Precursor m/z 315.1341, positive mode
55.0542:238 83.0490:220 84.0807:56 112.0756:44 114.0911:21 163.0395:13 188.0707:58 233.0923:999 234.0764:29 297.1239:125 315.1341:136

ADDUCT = [M+H]+
NEUTRAL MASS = 314.1267
FORMULA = C17H18N2O4
FRAGMENTS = 233.0923 C12H13N2O3+; 83.0490 C5H7O+; 55.0542 C4H7+
SMILES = O=C(NCc1cc(-c2ccc3c(c2)OCCO3)on1)C1CCC1
INSTRUMENT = Orbitrap ID-X
COLLISION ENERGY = NCE 20
